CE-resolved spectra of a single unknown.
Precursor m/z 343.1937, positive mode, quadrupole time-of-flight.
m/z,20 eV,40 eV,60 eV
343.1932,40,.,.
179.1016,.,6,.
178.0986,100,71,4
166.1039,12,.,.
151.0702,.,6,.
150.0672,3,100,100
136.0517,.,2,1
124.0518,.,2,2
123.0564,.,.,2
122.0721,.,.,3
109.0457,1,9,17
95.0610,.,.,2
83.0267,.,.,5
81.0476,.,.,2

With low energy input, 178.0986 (C9H12N3O+) is the prominent product ion; with high energy input, 150.0672 (C7H8N3O+) is.
Question: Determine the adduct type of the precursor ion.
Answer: [M+H]+
Question: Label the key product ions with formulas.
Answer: 178.0986 C9H12N3O+, 166.1039 C10H13FN+, 150.0672 C7H8N3O+, 109.0457 C7H6F+
Question: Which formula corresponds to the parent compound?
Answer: C19H23FN4O
Question: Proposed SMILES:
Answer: Cn1nc(C2CCC2)cc1NC(=O)N(Cc1cccc(F)c1)C1CC1
